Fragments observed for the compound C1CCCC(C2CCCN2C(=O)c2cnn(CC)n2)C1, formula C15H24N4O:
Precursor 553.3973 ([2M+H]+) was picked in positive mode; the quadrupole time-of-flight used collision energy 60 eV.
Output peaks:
277.202=80 [C15H25N4O+] 195.125=3 [C9H15N4O+] 181.109=4 [C8H13N4O+] 153.078=40 [C6H9N4O+] 141.078=22 [C5H9N4O+] 124.051=100 [C5H6N3O+] 95.086=18 [C7H11+] 81.071=10 [C6H9+]
Collision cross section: 235.8
